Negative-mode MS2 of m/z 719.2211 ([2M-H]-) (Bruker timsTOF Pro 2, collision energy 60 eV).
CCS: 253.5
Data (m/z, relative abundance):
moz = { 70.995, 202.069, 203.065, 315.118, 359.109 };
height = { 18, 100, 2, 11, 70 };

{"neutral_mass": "360.1144", "formula": "C18H20N2O4S", "name": "4-[2-(2,4-dimethylphenyl)-4-methyl-1,3-thiazole-5-carbonyl]morpholine-2-carboxylic acid", "smiles": "Cc1ccc(-c2nc(C)c(C(=O)N3CCOC(C(=O)O)C3)s2)c(C)c1"}
